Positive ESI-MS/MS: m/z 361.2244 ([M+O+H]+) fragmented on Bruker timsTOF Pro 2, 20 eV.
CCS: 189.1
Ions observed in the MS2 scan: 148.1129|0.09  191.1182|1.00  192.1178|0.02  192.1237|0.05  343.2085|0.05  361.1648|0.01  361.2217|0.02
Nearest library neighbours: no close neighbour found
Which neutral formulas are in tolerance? C14H31F3N4S (+0.2 ppm), C19H28N4O2 (+2.9 ppm), C13H30F2N4O4 (-3.8 ppm), C16H32ClF3N2 (+4.6 ppm), C12H25FN10O (+7.3 ppm); 22 CHNOPSFCl formulas within 10 ppm
Formula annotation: C19H28N4O2
Predicted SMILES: C1C(=O)NC2CCCCC2N1C(=O)NC(c1ncccc1C)C(C)C
